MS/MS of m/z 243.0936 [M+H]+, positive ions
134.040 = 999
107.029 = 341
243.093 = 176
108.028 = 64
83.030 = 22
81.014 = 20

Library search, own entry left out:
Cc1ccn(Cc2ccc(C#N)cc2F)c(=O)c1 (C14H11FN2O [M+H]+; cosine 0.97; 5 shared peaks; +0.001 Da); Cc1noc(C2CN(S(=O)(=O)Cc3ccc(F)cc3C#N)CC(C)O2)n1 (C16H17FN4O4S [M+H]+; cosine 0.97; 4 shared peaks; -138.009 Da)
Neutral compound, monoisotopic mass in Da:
242.0855
Which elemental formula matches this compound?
C14H11FN2O
Ion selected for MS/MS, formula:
C14H12FN2O+
Please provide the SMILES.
Cc1cccn(Cc2ccc(C#N)cc2F)c1=O
Instrument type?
Bruker timsTOF Pro 2
CE:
20/40/60 eV combined
CCS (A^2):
155.0
